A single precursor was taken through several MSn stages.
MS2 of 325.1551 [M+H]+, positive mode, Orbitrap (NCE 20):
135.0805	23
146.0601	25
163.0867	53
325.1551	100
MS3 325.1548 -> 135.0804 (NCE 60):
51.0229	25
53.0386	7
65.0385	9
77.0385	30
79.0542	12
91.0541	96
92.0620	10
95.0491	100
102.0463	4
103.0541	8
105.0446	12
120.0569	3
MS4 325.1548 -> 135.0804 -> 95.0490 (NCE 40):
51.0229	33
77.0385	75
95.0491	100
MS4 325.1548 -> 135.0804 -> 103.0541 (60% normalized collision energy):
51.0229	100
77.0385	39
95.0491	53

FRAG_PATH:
C19H21N2O3+ -(C10H10N2O2)-> C9H11O+ -(C3H4)-> C6H7O+
C19H21N2O3+ -(C10H10N2O2)-> C9H11O+ -(CH4O)-> C8H7+
1. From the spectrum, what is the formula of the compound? C19H20N2O3
2. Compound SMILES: COc1cc(CC(=O)Nc2cccc3c2CCNC3=O)ccc1C
